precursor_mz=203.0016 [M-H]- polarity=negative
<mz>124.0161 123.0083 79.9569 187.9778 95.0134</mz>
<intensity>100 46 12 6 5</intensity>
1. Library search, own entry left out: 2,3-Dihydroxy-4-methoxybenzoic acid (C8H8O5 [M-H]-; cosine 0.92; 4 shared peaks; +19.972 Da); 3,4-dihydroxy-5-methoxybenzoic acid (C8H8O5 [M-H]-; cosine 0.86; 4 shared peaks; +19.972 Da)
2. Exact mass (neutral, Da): 204.0092
3. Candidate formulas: C9H5N2O2P (+0.1 ppm), C10H5ClN2O (-0.8 ppm), C7H8O5S (-1.8 ppm), C5H2F2N4O3 (-3.0 ppm), C8H9FOS2 (+4.9 ppm); 6 CHNOPSFCl formulas within 5 ppm
4. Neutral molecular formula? C7H8O5S
5. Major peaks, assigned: 187.9778 C6H4O5S-; 79.9569 O3S-
6. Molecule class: Benzenoids > Phenols > Methoxyphenols
7. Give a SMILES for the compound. COc1cc(S(=O)(=O)O)ccc1O
8. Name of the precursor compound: 4-hydroxy-3-methoxybenzenesulfonic acid
9. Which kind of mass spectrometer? Orbitrap ID-X
10. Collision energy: NCE 60
